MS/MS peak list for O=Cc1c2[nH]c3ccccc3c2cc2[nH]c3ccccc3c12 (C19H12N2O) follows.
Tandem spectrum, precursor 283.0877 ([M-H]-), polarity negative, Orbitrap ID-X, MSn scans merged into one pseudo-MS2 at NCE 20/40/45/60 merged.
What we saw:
strong (>30%): 254.0840 283.0865 255.0918
medium (5-30%): 253.0763
